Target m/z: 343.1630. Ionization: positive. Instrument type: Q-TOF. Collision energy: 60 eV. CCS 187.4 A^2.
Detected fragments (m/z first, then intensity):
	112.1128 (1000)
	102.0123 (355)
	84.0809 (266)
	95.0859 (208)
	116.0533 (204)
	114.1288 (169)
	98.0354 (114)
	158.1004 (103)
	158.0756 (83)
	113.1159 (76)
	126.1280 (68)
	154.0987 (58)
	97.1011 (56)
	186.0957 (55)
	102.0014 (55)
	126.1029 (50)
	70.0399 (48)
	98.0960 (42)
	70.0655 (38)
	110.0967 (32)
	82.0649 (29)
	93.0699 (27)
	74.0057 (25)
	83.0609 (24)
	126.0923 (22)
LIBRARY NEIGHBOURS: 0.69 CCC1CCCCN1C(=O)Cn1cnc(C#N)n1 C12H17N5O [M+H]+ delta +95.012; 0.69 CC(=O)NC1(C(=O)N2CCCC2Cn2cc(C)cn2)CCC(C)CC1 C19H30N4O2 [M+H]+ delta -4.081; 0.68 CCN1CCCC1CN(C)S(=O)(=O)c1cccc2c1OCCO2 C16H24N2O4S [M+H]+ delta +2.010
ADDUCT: [M+H]+
CANDIDATE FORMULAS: C15H26N4OS2 (+2.7 ppm), C14H28ClFN2O2S (+3.9 ppm), C9H20F2N8O4 (-5.4 ppm), C12H28ClN4O3P (-8.9 ppm), C13H26O10 (+9.1 ppm); 55 CHNOPSFCl formulas within 10 ppm
FORMULA: C15H26N4OS2
SMILES: CCC1CCCCN1C(=O)CSc1nnc(NCC(C)C)s1
